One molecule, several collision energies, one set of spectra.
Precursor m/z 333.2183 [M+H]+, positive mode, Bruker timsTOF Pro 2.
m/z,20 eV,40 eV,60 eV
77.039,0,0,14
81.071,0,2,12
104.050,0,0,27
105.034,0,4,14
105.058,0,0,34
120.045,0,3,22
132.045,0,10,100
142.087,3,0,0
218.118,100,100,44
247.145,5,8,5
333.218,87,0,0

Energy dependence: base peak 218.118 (C13H16NO2+) at low CE -> 132.045 (C8H6NO+) at high CE.
{"fragments": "218.118 C13H16NO2+, 132.045 C8H6NO+, 120.045 C7H6NO+, 105.058 C7H7N+, 105.034 C7H5O+, 104.050 C7H6N+, 81.071 C6H9+, 77.039 C6H5+", "formula": "C19H28N2O3", "smiles": "CC1CN(C(=O)c2ccc(NCCC3CCCO3)cc2)CC(C)O1"}
